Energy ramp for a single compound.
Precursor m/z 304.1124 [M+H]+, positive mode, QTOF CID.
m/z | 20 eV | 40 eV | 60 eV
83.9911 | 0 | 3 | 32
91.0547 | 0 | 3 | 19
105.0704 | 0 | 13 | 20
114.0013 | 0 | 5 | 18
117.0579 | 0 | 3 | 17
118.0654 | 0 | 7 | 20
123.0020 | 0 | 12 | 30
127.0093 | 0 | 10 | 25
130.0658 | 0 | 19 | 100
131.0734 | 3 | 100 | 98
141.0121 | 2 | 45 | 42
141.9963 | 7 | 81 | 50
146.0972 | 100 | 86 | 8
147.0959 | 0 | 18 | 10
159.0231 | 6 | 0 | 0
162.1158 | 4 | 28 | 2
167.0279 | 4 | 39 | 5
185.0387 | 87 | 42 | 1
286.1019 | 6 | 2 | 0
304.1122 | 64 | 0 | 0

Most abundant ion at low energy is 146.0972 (C10H12N+); at high energy it is 130.0658 (C9H8N+).
Q: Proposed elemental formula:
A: C15H17N3O2S
Q: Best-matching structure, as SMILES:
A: CN1CCN(C(=O)c2csc(CO)n2)Cc2ccccc21
